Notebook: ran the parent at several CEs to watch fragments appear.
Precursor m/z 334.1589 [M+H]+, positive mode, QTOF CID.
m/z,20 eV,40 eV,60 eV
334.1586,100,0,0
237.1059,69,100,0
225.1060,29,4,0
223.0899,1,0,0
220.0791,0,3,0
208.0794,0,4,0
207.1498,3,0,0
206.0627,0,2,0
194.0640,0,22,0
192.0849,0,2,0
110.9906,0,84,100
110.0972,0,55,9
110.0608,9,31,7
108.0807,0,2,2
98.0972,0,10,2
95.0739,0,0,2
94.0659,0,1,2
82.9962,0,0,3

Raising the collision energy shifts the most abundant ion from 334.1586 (C17H24N3O2S+) to 110.9906 (C5H3OS+).
Major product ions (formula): 237.1059 C12H17N2OS+, 225.1060 C11H17N2OS+, 194.0640 C10H12NOS+, 110.9906 C5H3OS+, 110.0972 C7H12N+, 110.0608 C6H8NO+
Determine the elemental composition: C17H23N3O2S
What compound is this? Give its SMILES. Cc1nc(CN2CCC(CNC(=O)c3cccs3)CC2)oc1C
